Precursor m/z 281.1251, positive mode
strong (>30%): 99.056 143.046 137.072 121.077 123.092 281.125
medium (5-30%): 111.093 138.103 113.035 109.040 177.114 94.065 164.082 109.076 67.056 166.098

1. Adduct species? [M+H]+
2. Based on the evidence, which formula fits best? C12H16N4O4
3. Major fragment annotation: 143.046 C5H7N2O3+; 137.072 C7H9N2O+; 123.092 C7H11N2+; 121.077 C7H9N2+; 99.056 C4H7N2O+
4. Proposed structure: n1(Cc2nc(C3CCCC3)no2)nc(COC)oc1=O
5. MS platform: Bruker timsTOF Pro 2
6. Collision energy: 20 eV
7. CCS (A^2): 164.8
